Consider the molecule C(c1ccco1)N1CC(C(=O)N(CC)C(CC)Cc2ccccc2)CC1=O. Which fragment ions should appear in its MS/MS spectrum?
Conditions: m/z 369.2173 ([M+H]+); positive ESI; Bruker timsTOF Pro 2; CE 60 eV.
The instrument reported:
BEGIN PEAKS
m/z 72.0444 | i 2 | ion C3H6NO+
m/z 81.0335 | i 100 | ion C5H5O+
m/z 91.0546 | i 58 | ion C7H7+
m/z 94.0287 | i 2 | ion C5H4NO+
m/z 112.0396 | i 5 | ion C5H6NO2+
m/z 140.0713 | i 7 | ion C7H10NO2+
END PEAKS
Ion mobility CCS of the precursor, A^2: 185.2
